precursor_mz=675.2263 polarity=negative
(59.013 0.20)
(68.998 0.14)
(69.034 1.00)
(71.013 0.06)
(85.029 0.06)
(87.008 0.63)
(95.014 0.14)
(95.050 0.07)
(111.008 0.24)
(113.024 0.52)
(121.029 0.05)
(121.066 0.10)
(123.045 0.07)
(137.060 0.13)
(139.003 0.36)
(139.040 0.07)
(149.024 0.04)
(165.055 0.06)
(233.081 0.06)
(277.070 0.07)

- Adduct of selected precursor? [M+HCOO]-
- what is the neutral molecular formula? C32H38O13
- What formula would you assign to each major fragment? 139.003 C6H3O4-; 113.024 C5H5O3-; 111.008 C5H3O3-; 87.008 C3H3O3-; 69.034 C4H5O-
- Peaks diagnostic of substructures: 113.024 = hexuronic-acid or hexose ring fragment; 59.013 = acetate or sugar cross-ring ion
- Structure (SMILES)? CC=C1C(OC2OC(CO)C(O)C(O)C2O)OC=C(C(=O)OCCc2ccc(O)cc2)C1CC(=O)OCCc1ccc(O)cc1
- MS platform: Orbitrap ID-X
- Collision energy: 60% (normalized)
